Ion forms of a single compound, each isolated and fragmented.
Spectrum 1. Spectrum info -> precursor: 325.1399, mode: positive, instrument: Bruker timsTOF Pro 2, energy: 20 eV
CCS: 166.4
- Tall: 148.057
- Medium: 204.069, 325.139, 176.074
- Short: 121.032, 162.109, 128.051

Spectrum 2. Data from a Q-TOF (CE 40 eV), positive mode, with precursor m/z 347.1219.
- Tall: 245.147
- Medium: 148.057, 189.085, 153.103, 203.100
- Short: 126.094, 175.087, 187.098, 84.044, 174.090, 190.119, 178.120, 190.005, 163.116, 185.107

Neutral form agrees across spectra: 324.1326 from 325.1399 as [M+H]+, 324.1327 from 347.1219 as [M+Na]+.
formula: C13H22F2N2O3S
fragments: from the [M+Na]+ precursor, 245.147 C12H19F2N2O+; 203.100 C9H13F2N2O+; 153.103 C8H13N2O+; 148.057 C6H8F2NO+
smiles: CC(CS(C)(=O)=O)N(C(=O)N1CCC(F)(F)CC1)C1CC1
name: N-cyclopropyl-4,4-difluoro-N-(1-methanesulfonylpropan-2-yl)piperidine-1-carboxamide
